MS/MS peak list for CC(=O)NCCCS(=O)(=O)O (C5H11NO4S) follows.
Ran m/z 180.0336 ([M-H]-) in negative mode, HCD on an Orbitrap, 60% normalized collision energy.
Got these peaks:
58.029 / 3 C2H4NO-
79.957 / 100 O3S-
80.965 / 7 HO3S-
